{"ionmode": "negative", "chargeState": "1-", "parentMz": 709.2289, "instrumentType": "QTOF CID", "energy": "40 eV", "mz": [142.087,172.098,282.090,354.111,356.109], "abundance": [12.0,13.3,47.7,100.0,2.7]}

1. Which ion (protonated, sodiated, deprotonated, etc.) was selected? [2M-H]-
2. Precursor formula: C34H43Cl2N2O10-
3. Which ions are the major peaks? 354.111 C17H21ClNO5-; 282.090 C14H17ClNO3-; 172.098 C8H14NO3-; 142.087 C7H12NO2-
4. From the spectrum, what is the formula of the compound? C17H22ClNO5
5. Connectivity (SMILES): O=C(O)CCN(C(=O)COCc1ccccc1Cl)C1CCOCC1
6. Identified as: 3-{2-[(2-chlorophenyl)methoxy]-N-(oxan-4-yl)acetamido}propanoic acid
